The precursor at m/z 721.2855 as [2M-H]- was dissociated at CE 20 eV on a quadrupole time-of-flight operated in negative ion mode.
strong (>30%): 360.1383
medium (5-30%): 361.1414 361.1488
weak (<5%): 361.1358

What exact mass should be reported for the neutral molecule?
361.1460
Which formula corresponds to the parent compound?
C18H23N3O3S
